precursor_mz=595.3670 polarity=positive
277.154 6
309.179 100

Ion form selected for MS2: [2M+Na]+. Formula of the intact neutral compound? C14H26N2O4. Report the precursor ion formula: C28H52N4NaO8+. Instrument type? Bruker timsTOF Pro 2. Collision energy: 40 eV. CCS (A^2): 226.5.
